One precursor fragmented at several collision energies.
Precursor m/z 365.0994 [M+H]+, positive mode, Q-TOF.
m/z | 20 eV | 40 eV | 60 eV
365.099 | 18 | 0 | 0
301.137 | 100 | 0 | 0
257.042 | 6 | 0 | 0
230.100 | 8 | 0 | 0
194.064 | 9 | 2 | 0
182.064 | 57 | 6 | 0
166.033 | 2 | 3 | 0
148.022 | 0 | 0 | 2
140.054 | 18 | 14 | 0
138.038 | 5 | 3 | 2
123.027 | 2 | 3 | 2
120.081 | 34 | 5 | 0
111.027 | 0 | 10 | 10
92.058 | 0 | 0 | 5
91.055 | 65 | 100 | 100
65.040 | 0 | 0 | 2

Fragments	182.064 C9H12NOS+; 140.054 C7H10NS+; 111.027 C6H7S+; 91.055 C7H7+
Formula	C17H20N2O3S2
Smiles	S(=O)(=O)(Cc1ccccc1)NCCC(=O)N1CCc2sccc2C1
Name	N-(3-oxo-3-{4H,5H,6H,7H-thieno[3,2-c]pyridin-5-yl}propyl)-1-phenylmethanesulfonamide
